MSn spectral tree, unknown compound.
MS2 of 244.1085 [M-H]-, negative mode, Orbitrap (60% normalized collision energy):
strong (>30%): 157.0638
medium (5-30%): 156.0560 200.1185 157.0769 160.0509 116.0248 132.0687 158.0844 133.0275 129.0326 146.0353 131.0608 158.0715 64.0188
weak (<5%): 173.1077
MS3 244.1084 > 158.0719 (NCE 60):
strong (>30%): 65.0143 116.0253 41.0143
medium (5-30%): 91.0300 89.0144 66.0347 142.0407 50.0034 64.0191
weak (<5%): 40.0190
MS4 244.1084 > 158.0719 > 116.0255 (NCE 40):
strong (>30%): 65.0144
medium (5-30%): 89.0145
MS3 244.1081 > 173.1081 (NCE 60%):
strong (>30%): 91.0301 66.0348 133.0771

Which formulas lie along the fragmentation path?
C13H14N3O2- -(C4H6O2)-> C9H8N3- -(C3H6)-> C6H2N3-
Formula: C13H15N3O2
Smiles: CC(C)n1ncc2c(C(=O)O)cc(C3CC3)nc21
